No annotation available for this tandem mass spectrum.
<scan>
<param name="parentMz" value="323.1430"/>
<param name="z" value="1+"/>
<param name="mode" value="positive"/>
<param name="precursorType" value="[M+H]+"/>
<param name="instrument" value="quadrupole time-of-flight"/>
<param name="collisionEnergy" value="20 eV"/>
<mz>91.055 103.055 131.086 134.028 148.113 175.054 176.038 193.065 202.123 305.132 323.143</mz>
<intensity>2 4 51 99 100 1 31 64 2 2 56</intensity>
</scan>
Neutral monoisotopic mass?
322.1351
Label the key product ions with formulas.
148.113 C10H14N+; 134.028 C4H8NO2S+; 131.086 C10H11+
Deduce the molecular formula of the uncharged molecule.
C16H22N2O3S
What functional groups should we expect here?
amide; sulfonamide; benzene ring
Assigned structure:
O=C(CCN1CCCS1(=O)=O)NCC1(c2ccccc2)CC1
